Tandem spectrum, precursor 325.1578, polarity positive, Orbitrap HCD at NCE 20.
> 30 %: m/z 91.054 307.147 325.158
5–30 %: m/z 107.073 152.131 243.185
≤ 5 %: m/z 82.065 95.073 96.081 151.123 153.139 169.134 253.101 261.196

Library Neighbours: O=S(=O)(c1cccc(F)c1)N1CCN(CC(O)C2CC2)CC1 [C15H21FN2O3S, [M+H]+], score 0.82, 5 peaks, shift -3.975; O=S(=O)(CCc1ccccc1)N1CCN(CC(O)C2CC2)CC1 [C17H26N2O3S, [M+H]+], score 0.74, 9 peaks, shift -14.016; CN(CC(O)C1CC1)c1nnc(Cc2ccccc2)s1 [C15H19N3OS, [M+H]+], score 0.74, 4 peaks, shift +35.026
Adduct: [M+H]+
Formula: C16H24N2O3S
Fragments: 307.147 C16H23N2O2S+, 152.131 C9H16N2+, 151.123 C9H15N2+, 107.073 C7H9N+, 91.054 C7H7+
Smiles: C1CN(S(=O)(=O)Cc2ccccc2)CCN1CC(O)C1CC1
